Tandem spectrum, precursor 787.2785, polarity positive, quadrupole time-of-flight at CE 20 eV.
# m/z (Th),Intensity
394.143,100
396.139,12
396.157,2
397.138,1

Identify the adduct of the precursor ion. [2M+H]+. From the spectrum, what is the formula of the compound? C18H23N3O5S. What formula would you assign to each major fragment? 394.143 C18H24N3O5S+.
